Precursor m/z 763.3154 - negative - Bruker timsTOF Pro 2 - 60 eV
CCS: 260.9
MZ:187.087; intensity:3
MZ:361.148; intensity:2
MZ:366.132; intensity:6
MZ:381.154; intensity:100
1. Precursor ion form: [2M-H]-
2. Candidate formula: C18H21F3N4O2
3. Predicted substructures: amide; methoxy; tertiary amine; benzene ring; pyrrolidine; imidazole; trifluoromethyl
4. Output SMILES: COc1cccc(-c2nc(C(=O)NC3CCN(CC(F)(F)F)C3)c(C)[nH]2)c1
